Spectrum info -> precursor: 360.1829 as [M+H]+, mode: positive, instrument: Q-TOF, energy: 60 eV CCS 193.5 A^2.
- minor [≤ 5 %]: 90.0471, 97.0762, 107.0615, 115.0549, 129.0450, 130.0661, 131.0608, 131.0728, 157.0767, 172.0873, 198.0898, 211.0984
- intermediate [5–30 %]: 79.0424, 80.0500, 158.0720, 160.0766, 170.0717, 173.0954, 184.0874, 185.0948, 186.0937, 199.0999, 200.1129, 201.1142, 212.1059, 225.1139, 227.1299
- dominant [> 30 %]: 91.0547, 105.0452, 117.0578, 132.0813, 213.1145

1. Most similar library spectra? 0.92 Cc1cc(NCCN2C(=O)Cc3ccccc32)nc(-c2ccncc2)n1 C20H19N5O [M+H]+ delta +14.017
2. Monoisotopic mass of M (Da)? 359.1746
3. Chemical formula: C21H21N5O
4. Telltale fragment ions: 91.0547 = benzyl/tropylium
5. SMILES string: CCc1cc(NCCN2C(=O)Cc3ccccc32)nc(-c2ccncc2)n1
